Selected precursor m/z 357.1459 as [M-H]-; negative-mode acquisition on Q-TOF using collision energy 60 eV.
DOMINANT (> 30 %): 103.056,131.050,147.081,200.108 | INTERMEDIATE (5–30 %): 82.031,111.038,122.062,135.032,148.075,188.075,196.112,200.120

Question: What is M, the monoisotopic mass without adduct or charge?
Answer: 358.1529
Question: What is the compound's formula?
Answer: C19H22N2O5
Question: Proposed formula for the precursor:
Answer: C19H21N2O5-
Question: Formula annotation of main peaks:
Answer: 200.108 C13H14NO-; 131.050 C9H7O-; 122.062 C7H8NO-; 103.056 C8H7-; 82.031 C4H4NO-
Question: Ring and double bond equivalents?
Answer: 10
Question: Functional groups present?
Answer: carboxylic acid, amide, benzene ring
Question: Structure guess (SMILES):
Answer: C1(NC(=O)CCc2ccccc2C(=O)O)(c2cc(C)no2)CCOCC1
